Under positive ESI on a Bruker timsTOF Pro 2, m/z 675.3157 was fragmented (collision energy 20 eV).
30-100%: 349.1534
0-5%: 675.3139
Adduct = [2M+Na]+
Formula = C19H22N2O3
Precursor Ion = C38H44N4NaO6+
